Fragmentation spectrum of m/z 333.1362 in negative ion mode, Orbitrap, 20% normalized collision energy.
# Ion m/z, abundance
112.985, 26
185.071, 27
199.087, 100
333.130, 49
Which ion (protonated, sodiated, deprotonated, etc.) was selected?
[M-H]-
exact_mass_neutral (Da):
334.1430
Neutral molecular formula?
C19H18N4O2
Ion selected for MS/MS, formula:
C19H17N4O2-
Major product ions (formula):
199.087 C12H11N2O-; 185.071 C11H9N2O-
Annotated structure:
Cc1ccc(-c2cc(=O)n(CC(=O)NCc3ccncc3)cn2)cc1
